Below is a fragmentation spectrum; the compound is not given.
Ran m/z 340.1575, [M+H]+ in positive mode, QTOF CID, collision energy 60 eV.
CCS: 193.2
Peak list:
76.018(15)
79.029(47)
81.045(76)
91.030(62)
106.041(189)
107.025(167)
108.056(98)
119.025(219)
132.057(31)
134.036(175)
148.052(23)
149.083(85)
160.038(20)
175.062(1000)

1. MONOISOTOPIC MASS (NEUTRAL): 339.1495
2. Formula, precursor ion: C18H19FN5O+
3. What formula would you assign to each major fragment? 175.062 C8H7N4O+; 81.045 C4H5N2+; 79.029 C4H3N2+
4. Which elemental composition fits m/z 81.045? C4H5N2+
5. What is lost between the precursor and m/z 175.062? C10H12FN
6. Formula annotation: C18H18FN5O
7. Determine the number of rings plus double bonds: 12
8. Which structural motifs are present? urea, benzene ring, pyridine, aryl fluoride
9. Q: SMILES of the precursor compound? Cc1nc2ccc(NC(=O)NC3CC(c4cccc(F)c4)C3)cn2n1
